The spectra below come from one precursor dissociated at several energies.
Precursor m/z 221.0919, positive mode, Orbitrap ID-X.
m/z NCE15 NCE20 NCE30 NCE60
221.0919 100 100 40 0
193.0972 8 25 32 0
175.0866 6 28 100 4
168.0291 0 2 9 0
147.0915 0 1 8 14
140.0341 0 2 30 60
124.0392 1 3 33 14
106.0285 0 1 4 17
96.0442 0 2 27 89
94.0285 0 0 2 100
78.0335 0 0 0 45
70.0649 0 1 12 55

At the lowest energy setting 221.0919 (C11H13N2O3+) is the base peak; at the highest, 94.0285 (C5H4NO+) is.
1. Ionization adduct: [M+H]+
2. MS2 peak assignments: 193.0972 C10H13N2O2+; 175.0866 C10H11N2O+; 147.0915 C9H11N2+; 124.0392 C6H6NO2+; 106.0285 C6H4NO+; 96.0442 C5H6NO+; 94.0285 C5H4NO+; 78.0335 C5H4N+
3. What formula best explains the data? C11H12N2O3
4. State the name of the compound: 6-(pyrrolidine-1-carbonyl)pyridine-2-carboxylic acid
5. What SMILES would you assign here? O=C(O)c1cccc(C(=O)N2CCCC2)n1
